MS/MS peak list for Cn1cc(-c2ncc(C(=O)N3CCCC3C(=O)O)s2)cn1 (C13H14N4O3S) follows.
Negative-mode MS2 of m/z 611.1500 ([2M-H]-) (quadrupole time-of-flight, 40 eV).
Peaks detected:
154.033 185; 164.029 170 "C7H6N3S-"; 261.082 1000 "C12H13N4OS-"
CCS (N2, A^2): 223.4
